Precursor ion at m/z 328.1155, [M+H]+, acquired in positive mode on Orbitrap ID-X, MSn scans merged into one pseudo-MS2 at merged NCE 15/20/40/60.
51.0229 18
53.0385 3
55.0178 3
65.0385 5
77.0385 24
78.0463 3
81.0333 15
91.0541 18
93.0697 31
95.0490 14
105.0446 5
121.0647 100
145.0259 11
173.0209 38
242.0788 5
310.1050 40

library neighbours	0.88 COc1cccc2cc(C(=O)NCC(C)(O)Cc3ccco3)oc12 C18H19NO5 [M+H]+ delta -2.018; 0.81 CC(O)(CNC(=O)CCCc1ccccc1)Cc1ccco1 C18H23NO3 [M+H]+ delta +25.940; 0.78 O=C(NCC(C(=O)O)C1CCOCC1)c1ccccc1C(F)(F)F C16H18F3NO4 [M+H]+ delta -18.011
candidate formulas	C16H16F3NO3 (0.0 ppm), C11H22NO8P (-0.2 ppm), C14H13N7O3 (+0.7 ppm), C12H15F2N7S (+1.4 ppm), C8H19Cl2N9O (-2.3 ppm); 32 CHNOPSFCl formulas within 5 ppm
formula	C16H16F3NO3
diagnostic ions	77.0385 = phenyl
smiles	CC(O)(CNC(=O)c1ccccc1C(F)(F)F)Cc1ccco1
